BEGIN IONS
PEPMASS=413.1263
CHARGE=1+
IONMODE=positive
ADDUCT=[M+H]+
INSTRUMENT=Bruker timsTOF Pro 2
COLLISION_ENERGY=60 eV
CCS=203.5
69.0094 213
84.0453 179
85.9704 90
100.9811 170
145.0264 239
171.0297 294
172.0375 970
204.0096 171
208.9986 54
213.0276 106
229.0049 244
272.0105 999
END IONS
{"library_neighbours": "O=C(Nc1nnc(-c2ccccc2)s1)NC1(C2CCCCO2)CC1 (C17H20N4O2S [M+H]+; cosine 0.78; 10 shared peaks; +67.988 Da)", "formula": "C18H19F3N4O2S", "fragments": "272.0105 C10H5F3N3OS+; 229.0049 C9H4F3N2S+; 145.0264 C7H4F3+; 84.0453 C4H6NO+; 69.0094 C2HN2O+", "groups": "urea; benzene ring; morpholine; trifluoromethyl", "smiles": "CC1CN(C(=O)Nc2nnc(-c3ccc(C(F)(F)F)cc3)s2)CC(C2CC2)O1"}
